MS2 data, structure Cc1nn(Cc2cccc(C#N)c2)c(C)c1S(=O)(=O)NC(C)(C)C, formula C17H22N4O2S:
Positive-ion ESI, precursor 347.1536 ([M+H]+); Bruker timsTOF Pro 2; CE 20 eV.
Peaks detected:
<peaks>
116.050|16 <C8H6N+>
159.023|16
212.119|10 <C13H14N3+>
291.091|95 <C13H15N4O2S+>
347.154|100 <C17H23N4O2S+>
</peaks>
Ion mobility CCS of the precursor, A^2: 186.2
